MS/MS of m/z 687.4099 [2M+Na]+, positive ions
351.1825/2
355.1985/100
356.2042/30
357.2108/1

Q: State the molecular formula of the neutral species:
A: C19H28N2O3
Q: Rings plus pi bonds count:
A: 7
Q: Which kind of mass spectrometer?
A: Bruker timsTOF Pro 2
Q: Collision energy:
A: 60 eV
Q: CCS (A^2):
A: 269.9
